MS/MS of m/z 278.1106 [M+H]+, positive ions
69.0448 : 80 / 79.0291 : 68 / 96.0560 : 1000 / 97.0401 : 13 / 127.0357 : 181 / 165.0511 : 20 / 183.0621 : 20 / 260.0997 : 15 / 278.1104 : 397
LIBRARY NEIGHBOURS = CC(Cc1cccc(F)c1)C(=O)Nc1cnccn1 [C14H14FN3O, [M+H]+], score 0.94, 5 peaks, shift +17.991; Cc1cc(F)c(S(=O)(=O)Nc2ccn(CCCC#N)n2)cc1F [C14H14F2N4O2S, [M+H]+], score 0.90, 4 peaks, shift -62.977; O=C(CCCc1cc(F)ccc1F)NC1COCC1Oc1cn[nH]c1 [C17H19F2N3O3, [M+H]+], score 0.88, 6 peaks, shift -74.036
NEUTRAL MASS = 277.1027
CANDIDATE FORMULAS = C14H13F2N3O (+2.4 ppm), C8H15N5O6 (+3.9 ppm), C10H19ClF3NO2 (-8.4 ppm); 22 CHNOPSFCl formulas within 10 ppm
FORMULA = C14H13F2N3O
SMILES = O=C(CCCc1ccc(F)c(F)c1)Nc1cnccn1
INSTRUMENT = Bruker timsTOF Pro 2
COLLISION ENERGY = stepped 20/40/60 eV
CCS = 153.7
